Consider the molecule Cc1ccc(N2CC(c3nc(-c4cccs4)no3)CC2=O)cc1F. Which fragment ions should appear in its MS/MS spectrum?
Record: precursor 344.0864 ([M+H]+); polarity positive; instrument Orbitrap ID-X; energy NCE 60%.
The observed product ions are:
STRONG | 136.055 138.071 192.082
MEDIUM | 55.018 109.044 125.016 148.055 149.063 150.035 150.071 164.087
WEAK | 110.052 111.060 124.055 135.048 137.051 144.080 162.071 164.050
